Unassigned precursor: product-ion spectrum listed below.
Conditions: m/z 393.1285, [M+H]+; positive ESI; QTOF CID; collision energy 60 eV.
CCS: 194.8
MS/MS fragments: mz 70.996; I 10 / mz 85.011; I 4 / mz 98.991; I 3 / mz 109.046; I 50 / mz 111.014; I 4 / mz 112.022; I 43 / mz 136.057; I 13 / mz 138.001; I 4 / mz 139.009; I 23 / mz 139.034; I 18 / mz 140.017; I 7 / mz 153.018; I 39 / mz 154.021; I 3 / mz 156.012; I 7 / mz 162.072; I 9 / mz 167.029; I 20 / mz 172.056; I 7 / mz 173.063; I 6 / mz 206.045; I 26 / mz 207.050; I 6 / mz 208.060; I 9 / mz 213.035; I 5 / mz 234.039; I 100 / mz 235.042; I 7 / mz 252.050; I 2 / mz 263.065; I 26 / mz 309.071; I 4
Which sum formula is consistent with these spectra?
C19H21FN2O4S
SMILES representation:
Cc1nc(Cc2ccc(F)cc2)sc1C(=O)N(CC(=O)O)C1CCOCC1
